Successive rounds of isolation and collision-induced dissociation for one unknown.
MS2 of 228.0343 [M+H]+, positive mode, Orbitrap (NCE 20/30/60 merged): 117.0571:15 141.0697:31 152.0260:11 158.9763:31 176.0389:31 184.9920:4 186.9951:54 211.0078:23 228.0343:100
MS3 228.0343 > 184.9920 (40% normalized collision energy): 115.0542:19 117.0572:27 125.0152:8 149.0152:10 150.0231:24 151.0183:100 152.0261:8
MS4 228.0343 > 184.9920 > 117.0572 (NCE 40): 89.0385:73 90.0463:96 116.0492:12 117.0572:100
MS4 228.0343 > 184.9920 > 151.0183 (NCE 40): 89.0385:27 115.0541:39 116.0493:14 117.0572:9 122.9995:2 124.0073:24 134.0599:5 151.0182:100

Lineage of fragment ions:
C11H12Cl2N+ -(C2H5N)-> C9H7Cl2+
Neutral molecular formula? C11H11Cl2N. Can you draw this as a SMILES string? Clc1ccc(C23CNCC2C3)cc1Cl. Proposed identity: Amitifadine.
